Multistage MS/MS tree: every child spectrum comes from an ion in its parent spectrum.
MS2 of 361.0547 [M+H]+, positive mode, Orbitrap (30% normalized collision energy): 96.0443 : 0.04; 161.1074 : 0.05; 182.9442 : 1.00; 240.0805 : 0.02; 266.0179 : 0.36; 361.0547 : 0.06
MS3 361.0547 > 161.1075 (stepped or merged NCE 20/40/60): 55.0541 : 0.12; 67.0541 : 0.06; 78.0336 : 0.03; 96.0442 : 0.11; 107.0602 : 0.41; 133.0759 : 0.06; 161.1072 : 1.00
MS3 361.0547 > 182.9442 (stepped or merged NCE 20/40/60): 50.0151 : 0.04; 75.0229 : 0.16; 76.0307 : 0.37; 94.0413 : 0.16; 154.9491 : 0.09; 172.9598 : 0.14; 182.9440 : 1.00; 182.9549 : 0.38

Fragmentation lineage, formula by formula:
C17H18BrN2O2+ -(C7H5BrO2)-> C10H13N2+
C17H18BrN2O2+ -(C10H14N2O)-> C7H4BrO+
Q: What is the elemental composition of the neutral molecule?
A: C17H17BrN2O2
Q: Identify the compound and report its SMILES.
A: O=C(c1ccccc1Br)N1CCC(COc2ccccn2)C1
